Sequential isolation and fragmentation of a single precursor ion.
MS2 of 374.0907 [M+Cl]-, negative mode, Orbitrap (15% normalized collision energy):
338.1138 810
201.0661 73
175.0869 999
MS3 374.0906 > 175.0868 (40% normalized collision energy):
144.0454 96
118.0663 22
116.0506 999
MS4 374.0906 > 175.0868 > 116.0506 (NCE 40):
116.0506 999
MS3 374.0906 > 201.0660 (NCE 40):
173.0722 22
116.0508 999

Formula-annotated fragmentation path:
C18H17ClN3O4- -(C8H6ClNO3)-> C10H11N2O- -(C2H5NO)-> C8H6N-
C18H17ClN3O4- -(C7H8ClNO2)-> C11H9N2O2-
1. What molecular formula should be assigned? C18H17N3O4
2. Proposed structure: c12ccccc1CC(C(=O)NC)N2C(=O)Nc1ccc2c(c1)OCO2
